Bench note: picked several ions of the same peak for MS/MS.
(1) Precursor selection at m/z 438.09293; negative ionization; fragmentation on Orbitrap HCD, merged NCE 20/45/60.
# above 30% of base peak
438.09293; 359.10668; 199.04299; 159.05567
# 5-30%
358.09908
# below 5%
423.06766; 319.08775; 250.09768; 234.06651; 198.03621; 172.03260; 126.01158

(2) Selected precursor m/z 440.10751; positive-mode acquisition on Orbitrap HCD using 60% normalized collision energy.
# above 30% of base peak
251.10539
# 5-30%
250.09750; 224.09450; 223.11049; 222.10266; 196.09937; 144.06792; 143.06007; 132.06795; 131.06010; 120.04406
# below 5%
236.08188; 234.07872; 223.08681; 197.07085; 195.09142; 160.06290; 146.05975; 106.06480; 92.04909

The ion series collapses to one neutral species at 439.1002 from 438.09293 as [M-H]-, 439.1002 from 440.10751 as [M+H]+.
Formula:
C22H18FN3O4S
Fragment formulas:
from the [M-H]- precursor, 159.05567 C9H7N2O-
SMILES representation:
c1ccc2c(=O)n(-c3ccc(NS(=O)(=O)c4ccc(OC)c(F)c4)cc3)c(C)nc2c1
